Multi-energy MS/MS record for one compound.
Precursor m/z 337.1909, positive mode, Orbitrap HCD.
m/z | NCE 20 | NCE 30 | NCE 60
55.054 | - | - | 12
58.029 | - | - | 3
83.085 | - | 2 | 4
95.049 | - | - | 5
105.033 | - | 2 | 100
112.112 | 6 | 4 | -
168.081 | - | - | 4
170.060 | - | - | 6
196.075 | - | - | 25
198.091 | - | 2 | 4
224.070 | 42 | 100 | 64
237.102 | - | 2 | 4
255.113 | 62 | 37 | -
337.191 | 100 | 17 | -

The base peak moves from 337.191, C21H25N2O2+, at the lowest energy to 105.033, C7H5O+, at the highest.
Question: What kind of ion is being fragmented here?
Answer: [M+H]+
Question: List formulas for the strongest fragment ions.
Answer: 255.113 C15H15N2O2+, 224.070 C14H10NO2+, 196.075 C13H10NO+, 105.033 C7H5O+, 55.054 C4H7+
Question: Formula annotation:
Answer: C21H24N2O2
Question: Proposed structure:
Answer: CN(C(=O)c1cccc(NC(=O)c2ccccc2)c1)C1CCCCC1
